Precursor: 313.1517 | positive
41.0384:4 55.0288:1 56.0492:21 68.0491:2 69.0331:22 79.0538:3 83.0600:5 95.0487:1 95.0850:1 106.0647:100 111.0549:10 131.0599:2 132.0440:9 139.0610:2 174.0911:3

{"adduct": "[M+H]+", "candidate_formulas": "C10H21FN4O6 (-0.3 ppm), C14H16N8O (-0.9 ppm), C13H26ClFN2OS (+1.9 ppm), C12H25ClN2O5 (-2.5 ppm), C9H16F4N8 (+3.3 ppm); 17 CHNOPSFCl formulas within 5 ppm", "formula": "C14H16N8O", "groups": "amide; benzene ring", "smiles": "O=C(CCCn1cnnn1)Nc1ccc(Cn2cncn2)cc1", "instrument": "Orbitrap ID-X", "collision_energy": "NCE 60%"}
